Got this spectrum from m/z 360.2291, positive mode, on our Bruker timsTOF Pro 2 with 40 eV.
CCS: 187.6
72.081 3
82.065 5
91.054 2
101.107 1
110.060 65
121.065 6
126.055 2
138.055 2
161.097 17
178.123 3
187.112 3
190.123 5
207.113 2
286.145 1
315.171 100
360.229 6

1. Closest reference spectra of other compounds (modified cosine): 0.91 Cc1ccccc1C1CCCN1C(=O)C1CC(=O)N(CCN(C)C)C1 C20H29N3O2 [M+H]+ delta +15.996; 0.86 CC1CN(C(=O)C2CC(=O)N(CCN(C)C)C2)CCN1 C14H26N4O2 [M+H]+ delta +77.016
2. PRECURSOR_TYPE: [M+H]+
3. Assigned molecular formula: C20H29N3O3
4. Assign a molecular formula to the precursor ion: C20H30N3O3+
5. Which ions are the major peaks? 315.171 C18H23N2O3+; 161.097 C11H13O+; 110.060 C6H8NO+
6. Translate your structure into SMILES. COc1ccccc1C1CCCN1C(=O)C1CC(=O)N(CCN(C)C)C1
